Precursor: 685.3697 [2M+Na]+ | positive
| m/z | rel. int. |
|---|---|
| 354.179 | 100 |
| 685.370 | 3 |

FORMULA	C18H25N3O3
FRAGMENTS	354.179 C18H25N3NaO3+
INSTRUMENT	Bruker timsTOF Pro 2
COLLISION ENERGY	20/40/60 eV combined
CCS	266.6
